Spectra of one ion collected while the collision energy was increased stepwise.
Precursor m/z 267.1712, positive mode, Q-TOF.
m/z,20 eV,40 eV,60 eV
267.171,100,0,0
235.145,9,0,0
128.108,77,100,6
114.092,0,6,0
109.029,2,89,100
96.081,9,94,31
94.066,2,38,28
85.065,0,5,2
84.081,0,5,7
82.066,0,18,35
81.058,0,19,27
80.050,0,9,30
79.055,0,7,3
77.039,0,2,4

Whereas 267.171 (C14H23N2O3+) is the most intense fragment under gentle conditions, 109.029 (C6H5O2+) prevails under harsh ones.
1. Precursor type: [M+H]+
2. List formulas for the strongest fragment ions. 128.108 C7H14NO+, 109.029 C6H5O2+, 96.081 C6H10N+, 94.066 C6H8N+, 82.066 C5H8N+, 81.058 C5H7N+, 80.050 C5H6N+
3. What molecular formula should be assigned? C14H22N2O3
4. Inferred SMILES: O(C)C1CC(CN(C)C(=O)c2ccc(C)o2)N(C)C1
